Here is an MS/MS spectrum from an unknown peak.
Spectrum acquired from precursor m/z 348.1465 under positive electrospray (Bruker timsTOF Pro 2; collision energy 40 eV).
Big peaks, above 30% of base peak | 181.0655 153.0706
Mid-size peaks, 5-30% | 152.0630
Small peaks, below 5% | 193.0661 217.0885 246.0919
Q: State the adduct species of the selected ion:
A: [M+H]+
Q: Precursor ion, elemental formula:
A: C19H18N5O2+
Q: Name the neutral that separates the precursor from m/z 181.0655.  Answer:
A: C6H9N5O
Q: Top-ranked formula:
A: C19H17N5O2
Q: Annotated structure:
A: NC(=O)c1cn(C2CN(C(=O)c3ccccc3-c3ccccc3)C2)nn1
